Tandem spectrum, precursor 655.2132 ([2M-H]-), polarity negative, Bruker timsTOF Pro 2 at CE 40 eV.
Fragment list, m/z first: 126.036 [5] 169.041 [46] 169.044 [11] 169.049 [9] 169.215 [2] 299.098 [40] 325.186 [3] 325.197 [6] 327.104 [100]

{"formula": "C15H16N6OS", "fragments": "327.104 C15H15N6OS-; 169.044 C7H9N2OS-", "groups": "amide, benzene ring, thiazole", "smiles": "CCCc1ncc(C(=O)NCc2ccc(-c3nnn[nH]3)cc2)s1", "name": "2-propyl-N-{[4-(1H-1,2,3,4-tetrazol-5-yl)phenyl]methyl}-1,3-thiazole-5-carboxamide"}
